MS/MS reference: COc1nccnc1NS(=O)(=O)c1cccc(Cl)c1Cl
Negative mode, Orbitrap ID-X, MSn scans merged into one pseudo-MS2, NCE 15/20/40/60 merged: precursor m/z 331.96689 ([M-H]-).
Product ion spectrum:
strong (>30%): 164.02535 200.00169 235.97809 252.98060 268.00403 331.96558
medium (5-30%): 65.01436 89.01443 92.02523 108.01990 110.00350 113.01448 137.01448 184.96753 208.96742 217.00412
